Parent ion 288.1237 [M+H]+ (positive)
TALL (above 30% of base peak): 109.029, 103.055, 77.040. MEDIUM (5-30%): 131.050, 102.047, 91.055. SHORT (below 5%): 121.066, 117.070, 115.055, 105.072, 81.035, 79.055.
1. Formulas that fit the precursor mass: C16H17NO4 (+2.3 ppm), C10H18N5O3P (+5.9 ppm), C10H22ClNO6 (+10.0 ppm); 30 CHNOPSFCl formulas within 10 ppm
2. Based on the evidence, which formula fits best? C16H17NO4
3. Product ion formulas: 109.029 C6H5O2+; 103.055 C8H7+; 77.040 C6H5+
4. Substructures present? ester, amide, methoxy, benzene ring, furan
5. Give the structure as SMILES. c1cc(CCNC(=O)c2occc2C)ccc1C(=O)OC
6. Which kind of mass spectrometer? Bruker timsTOF Pro 2
7. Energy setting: 60 eV
8. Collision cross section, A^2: 166.2
